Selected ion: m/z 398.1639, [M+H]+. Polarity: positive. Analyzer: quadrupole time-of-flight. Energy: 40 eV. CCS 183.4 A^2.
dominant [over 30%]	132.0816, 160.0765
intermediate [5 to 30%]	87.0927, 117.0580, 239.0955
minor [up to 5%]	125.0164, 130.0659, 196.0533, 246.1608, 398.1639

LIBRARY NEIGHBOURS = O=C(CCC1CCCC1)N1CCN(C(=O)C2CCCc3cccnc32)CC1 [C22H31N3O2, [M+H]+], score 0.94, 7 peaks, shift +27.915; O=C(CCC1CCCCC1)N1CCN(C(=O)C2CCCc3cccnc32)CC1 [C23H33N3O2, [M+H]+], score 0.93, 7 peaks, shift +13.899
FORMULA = C22H24ClN3O2
FRAGMENTS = 246.1608 C14H20N3O+, 239.0955 C12H16ClN2O+, 160.0765 C10H10NO+, 132.0816 C9H10N+, 117.0580 C8H7N+, 87.0927 C4H11N2+
GROUPS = amide; benzene ring; pyridine; piperazine; aryl chloride
SMILES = O=C(Cc1ccccc1Cl)N1CCN(C(=O)C2CCCc3cccnc32)CC1
